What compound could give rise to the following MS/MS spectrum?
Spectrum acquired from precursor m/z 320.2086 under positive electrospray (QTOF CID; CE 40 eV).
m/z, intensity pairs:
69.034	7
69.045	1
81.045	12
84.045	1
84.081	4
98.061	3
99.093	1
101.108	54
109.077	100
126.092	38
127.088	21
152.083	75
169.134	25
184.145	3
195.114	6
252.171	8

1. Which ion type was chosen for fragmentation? [M+H]+
2. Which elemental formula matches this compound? C16H25N5O2
3. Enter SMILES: n1(CCCNC(=O)N2CCCN(C(=O)C3CC3)CC2)cccn1
